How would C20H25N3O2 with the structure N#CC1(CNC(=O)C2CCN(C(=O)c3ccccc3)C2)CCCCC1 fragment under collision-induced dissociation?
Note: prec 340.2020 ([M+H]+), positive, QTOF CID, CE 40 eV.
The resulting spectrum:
peak_mz: 105.0340; 77.0389; 218.1663
Abund: 999; 178; 64
ann: C7H5O+; C6H5+; C13H20N3+
CCS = 182.0
